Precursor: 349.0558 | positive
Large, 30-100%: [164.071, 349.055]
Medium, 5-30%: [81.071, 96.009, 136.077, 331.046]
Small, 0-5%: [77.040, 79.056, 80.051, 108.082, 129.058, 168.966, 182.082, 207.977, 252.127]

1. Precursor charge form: [M+H]+
2. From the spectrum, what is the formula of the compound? C16H17BrN2O2
3. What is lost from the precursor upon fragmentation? H2O (water) to 331.046
4. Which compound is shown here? N-(4-bromo-2-methylphenyl)-2-cyclopentyl-1,3-oxazole-4-carboxamide
5. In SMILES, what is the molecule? Cc1cc(Br)ccc1NC(=O)c1coc(C2CCCC2)n1
6. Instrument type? Bruker timsTOF Pro 2
7. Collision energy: stepped 20/40/60 eV
8. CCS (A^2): 261.3
